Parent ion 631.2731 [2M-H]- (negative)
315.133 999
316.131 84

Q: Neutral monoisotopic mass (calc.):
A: 316.1399
Q: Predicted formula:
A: C15H19F3N2O2
Q: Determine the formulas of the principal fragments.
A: 315.133 C15H18F3N2O2-
Q: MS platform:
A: Bruker timsTOF Pro 2
Q: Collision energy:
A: 40 eV
Q: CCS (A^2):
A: 233.3
